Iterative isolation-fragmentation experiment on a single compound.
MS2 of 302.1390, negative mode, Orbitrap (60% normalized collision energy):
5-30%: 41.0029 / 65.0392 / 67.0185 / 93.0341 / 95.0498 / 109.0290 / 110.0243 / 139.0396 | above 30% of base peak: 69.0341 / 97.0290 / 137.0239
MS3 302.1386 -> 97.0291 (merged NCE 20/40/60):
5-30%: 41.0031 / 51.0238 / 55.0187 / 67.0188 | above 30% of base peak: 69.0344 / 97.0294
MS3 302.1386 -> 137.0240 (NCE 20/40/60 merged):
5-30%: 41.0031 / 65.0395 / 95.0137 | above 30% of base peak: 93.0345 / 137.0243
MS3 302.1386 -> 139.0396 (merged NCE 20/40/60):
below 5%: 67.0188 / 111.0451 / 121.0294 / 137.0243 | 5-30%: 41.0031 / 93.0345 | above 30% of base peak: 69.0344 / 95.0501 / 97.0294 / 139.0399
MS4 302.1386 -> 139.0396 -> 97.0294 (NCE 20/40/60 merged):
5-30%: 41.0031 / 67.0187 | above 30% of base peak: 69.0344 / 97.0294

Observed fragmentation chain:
C17H20NO4- -(C10H15NO)-> C7H5O3-
C17H20NO4- -(C10H13NO)-> C7H7O3- -(C2H2O)-> C5H5O2-
Question: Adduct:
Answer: [M-H]-
Question: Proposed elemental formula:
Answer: C17H21NO4
Question: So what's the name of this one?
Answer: fenoterol
Question: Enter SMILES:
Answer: CC(Cc1ccc(O)cc1)NCC(O)c1cc(O)cc(O)c1
